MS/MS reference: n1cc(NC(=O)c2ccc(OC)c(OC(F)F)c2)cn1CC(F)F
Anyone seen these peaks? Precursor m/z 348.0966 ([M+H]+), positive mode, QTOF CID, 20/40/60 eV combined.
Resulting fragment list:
strong, 30-100% | 201.037	348.097
medium, 5-30% | 77.040	95.030	110.017	151.040	173.041	250.079	280.090	328.091
weak, 0-5% | 92.028	95.050	104.026	123.044	174.048	175.063
